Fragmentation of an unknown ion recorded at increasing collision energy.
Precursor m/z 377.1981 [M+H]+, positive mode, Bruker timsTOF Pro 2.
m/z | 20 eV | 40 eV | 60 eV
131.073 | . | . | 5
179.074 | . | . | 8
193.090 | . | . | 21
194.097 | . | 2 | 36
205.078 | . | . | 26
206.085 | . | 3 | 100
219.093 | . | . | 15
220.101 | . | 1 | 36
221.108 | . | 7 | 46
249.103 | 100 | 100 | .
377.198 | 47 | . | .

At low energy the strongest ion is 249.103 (C16H13N2O+), but at high energy 206.085 (C14H10N2+) outgrows it.
FRAGMENTS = 249.103 C16H13N2O+; 221.108 C15H13N2+; 220.101 C15H12N2+; 219.093 C15H11N2+; 206.085 C14H10N2+; 205.078 C14H9N2+
FORMULA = C22H24N4O2
SMILES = c1(C)ccc(C)cc1-n1cnc2cc(C(=O)N3CCNC(=O)CC3C)ccc21
NAME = 1-[1-(2,5-dimethylphenyl)-1H-1,3-benzodiazole-5-carbonyl]-7-methyl-1,4-diazepan-5-one
